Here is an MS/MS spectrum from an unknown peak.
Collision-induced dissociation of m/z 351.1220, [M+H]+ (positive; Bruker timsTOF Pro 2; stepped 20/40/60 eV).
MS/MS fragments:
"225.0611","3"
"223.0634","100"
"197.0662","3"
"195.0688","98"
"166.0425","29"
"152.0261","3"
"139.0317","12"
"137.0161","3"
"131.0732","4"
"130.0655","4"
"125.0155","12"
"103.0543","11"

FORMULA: C16H19ClN4O3
SMILES: COCCc1noc(CN2CCNC(=O)C2c2ccccc2Cl)n1
NAME: 3-(2-chlorophenyl)-4-{[3-(2-methoxyethyl)-1,2,4-oxadiazol-5-yl]methyl}piperazin-2-one
